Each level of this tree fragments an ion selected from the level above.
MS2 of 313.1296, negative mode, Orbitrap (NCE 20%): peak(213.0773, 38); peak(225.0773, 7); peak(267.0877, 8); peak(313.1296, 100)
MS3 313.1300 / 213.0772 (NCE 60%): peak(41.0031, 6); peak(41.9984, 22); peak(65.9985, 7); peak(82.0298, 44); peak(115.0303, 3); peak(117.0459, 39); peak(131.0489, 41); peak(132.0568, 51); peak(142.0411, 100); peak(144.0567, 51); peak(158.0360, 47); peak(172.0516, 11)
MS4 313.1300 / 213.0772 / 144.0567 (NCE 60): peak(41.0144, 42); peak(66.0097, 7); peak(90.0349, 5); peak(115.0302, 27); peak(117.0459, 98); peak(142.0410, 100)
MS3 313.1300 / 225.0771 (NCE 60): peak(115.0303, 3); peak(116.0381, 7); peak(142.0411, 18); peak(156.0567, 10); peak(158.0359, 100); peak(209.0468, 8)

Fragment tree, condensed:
C16H17N4O3-, minus C5H8O2 gives C11H9N4O-
C16H17N4O3-, minus C4H8O2 gives C12H9N4O-
{"adduct": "[M-H]-", "formula": "C16H18N4O3", "smiles": "CCOC(=O)CCc1c(C)[nH]n(-c2nc3ccccc3[nH]2)c1=O", "name": "ethyl 3-[1-(1H-benzimidazol-2-yl)-5-hydroxy-3-methyl-1H-pyrazol-4-yl]propanoate"}
